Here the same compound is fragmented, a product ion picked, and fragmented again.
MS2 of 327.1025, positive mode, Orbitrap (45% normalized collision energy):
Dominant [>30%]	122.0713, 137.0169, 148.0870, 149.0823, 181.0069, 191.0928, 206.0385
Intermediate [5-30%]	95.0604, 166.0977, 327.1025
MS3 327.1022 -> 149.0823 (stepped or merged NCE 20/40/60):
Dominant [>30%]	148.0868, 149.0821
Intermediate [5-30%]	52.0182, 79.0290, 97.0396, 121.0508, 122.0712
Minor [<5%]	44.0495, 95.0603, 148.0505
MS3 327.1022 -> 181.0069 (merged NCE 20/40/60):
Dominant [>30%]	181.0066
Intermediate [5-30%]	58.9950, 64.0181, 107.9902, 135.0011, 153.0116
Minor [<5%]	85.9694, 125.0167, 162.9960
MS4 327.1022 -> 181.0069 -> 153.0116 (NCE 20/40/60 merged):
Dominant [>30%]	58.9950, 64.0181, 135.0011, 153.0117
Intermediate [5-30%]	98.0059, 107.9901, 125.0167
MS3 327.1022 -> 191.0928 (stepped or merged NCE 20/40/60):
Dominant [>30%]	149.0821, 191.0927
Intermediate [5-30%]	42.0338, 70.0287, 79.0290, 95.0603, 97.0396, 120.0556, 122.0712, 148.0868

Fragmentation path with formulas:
C15H15N6OS+ -(C8H6N2OS)-> C7H9N4+
C15H15N6OS+ -(C6H4N2S)-> C9H11N4O+
Question: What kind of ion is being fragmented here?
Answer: [M+H]+
Question: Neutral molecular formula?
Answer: C15H14N6OS
Question: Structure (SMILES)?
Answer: O=C(c1nc2cnccc2s1)N1CCN(c2cnccn2)CC1
